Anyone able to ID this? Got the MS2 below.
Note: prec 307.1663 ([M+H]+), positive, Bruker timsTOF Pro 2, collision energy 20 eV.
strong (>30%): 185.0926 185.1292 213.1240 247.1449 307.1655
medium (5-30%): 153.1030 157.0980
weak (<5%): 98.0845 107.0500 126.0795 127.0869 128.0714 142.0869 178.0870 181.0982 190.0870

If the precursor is [M+H]+, then M = 307.1663 - 1.0073 = 306.1590 Da.
Within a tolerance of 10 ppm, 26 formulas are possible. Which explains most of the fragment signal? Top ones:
C16H22N2O4 +3.5 ppm, 100%
C11H23ClN6O2 +6.3 ppm, 97%
C10H23N6O3P +6.9 ppm, 99%
C9H19FN8O3 +8.5 ppm, 100%
Coverage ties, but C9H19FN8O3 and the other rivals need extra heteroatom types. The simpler C16H22N2O4 is right (+3.5 ppm; RDBE 7).
Subformula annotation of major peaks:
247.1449 C14H19N2O2+, loss of C2H4O2
213.1240 C10H17N2O3+, loss of C6H6O
185.1292 C9H17N2O2+, loss of C7H6O2
185.0926 C8H13N2O3+, loss of C8H10O
157.0980 C7H13N2O2+, loss of C9H10O2
153.1030 C8H13N2O+, loss of C8H10O3
126.0795 C6H10N2O+, loss of C10H13O3
Give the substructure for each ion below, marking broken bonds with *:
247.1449 *C(C)N1CCCN(C(=O)Oc2ccccc2)CC1
213.1240 *C(=O)N1CCCN(C(C)C(=O)OC)CC1
185.1292 *N1CCCN(C(C)C(=O)OC)CC1
126.0795 *C(=O)N1CCCN(*)CC1
Everything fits COC(=O)C(C)N1CCCN(C(=O)Oc2ccccc2)CC1, a C16H22N2O4 molecule.
Without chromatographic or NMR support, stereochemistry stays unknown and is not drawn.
